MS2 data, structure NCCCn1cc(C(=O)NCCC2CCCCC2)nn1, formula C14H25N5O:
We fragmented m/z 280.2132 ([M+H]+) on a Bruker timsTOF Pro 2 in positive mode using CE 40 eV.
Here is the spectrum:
69.0706	3	C5H9+
80.0502	2	C5H6N+
82.0290	6	C4H4NO+
84.0450	11	C4H6NO+
85.0763	4
96.0444	3	C5H6NO+
97.0769	13
99.0921	6
108.0446	2
110.0726	4	C5H8N3+
111.1173	3	C8H15+
124.0872	9
125.0717	100
128.1439	5	C8H18N+
195.1493	3
263.1871	8	C14H23N4O+
